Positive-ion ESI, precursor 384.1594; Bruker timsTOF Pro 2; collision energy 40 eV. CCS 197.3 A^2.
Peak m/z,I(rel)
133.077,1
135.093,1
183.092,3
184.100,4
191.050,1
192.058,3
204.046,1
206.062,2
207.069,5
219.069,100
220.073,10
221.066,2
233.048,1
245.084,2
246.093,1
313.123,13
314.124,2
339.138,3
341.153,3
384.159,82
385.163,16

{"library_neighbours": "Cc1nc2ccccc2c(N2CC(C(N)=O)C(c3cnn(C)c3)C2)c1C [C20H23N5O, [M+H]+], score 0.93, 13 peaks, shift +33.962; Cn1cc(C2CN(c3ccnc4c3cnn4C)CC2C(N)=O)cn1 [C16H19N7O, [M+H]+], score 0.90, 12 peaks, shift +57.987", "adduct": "[M+H]+", "neutral_mass": "383.1513", "candidate_formulas": "C17H23ClFN5O2 (-0.8 ppm), C12H20F3N7O4 (-2.0 ppm), C20H22ClN5O (+2.2 ppm), C23H20F3NO (+6.3 ppm), C20H27F2NS2 (-8.3 ppm); 94 CHNOPSFCl formulas within 10 ppm", "formula": "C20H22ClN5O", "fragments": "339.138 C19H20ClN4+, 313.123 C17H18ClN4+, 219.069 C12H12ClN2+, 207.069 C11H12ClN2+, 183.092 C12H11N2+", "name": "(3R,4S)-1-(6-chloro-2,8-dimethylquinolin-4-yl)-4-(1-methyl-1H-pyrazol-4-yl)pyrrolidine-3-carboxamide", "smiles": "Cc1cc(N2CC(C(N)=O)C(c3cnn(C)c3)C2)c2cc(Cl)cc(C)c2n1"}
